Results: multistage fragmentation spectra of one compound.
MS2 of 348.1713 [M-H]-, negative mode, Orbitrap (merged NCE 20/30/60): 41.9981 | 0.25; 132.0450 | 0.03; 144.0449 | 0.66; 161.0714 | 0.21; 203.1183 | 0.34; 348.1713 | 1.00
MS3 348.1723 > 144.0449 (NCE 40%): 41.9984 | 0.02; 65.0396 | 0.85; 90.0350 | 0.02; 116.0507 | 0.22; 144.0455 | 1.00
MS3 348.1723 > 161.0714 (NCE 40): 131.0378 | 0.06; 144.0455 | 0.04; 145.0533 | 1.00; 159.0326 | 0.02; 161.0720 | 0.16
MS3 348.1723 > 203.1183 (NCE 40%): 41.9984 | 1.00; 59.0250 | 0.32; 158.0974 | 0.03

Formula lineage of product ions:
C21H22N3O2- -(C12H16N2O)-> C9H6NO-
C21H22N3O2- -(C12H13NO)-> C9H9N2O-
C21H22N3O2- -(C9H7NO)-> C12H15N2O-
formula: C21H23N3O2
smiles: O=C1Cc2cc(CNC(=O)NC3CCCCc4ccccc43)ccc2N1
